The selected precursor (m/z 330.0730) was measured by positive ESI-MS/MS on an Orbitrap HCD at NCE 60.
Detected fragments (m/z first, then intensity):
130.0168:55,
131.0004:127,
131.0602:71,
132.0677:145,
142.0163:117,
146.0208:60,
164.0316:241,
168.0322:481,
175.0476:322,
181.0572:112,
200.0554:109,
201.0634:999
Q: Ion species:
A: [M+H]+
Q: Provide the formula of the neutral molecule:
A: C13H11ClF3N5
Q: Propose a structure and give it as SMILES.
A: n1cc(Cl)cnc1NC1CN(c2cc(C(F)(F)F)ccn2)C1
